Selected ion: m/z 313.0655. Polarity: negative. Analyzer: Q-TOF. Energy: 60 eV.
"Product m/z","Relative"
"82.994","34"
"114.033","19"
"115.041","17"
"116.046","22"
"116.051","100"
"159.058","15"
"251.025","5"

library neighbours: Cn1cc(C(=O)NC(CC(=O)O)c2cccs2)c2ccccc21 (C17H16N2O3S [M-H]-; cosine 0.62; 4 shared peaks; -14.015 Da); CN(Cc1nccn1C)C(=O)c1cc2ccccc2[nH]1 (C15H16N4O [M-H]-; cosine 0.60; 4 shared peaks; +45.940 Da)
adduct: [M-H]-
neutral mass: 314.0725
candidate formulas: C16H14N2O3S (+0.8 ppm), C10H20Cl2N4OS (-2.3 ppm), C13H16Cl2N4O (+8.5 ppm); 69 CHNOPSFCl formulas within 10 ppm
formula: C16H14N2O3S
groups: carboxylic acid; amide; benzene ring; indole; thiophene
smiles: O=C(O)CC(NC(=O)c1ccc2cc[nH]c2c1)c1cccs1
